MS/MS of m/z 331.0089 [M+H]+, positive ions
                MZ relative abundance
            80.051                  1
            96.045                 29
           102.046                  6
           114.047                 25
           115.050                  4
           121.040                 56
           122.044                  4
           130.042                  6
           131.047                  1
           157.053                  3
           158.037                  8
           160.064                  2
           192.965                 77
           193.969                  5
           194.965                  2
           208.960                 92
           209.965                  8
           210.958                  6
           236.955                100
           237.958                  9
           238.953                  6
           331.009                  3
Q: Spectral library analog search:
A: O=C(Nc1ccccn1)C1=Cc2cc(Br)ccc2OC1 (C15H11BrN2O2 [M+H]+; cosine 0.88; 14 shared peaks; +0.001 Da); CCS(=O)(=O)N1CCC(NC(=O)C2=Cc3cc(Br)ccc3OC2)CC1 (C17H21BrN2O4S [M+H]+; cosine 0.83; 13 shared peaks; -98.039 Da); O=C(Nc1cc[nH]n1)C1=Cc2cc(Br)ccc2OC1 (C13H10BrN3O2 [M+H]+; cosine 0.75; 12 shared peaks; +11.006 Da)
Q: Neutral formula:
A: C15H11BrN2O2
Q: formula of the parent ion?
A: C15H12BrN2O2+
Q: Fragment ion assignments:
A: 236.955 C10H6BrO2+; 208.960 C9H6BrO+; 192.965 C9H6Br+; 158.037 C10H6O2+; 130.042 C9H6O+; 121.040 C6H5N2O+; 114.047 C9H6+; 102.046 C8H6+
Q: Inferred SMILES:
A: c12ccc(Br)cc1C=C(C(=O)Nc1ccncc1)CO2
Q: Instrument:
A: Bruker timsTOF Pro 2
Q: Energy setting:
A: 40 eV
Q: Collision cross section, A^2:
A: 176.4
